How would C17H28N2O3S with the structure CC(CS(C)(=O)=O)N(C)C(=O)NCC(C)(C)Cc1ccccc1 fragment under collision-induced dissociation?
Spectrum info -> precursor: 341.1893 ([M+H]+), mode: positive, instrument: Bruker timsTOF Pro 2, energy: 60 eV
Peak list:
72.0812 209
77.0387 24
85.0102 28
91.0547 629
95.0164 999
103.0543 33
105.0704 329
152.0746 106
Ion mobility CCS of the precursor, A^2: 176.5
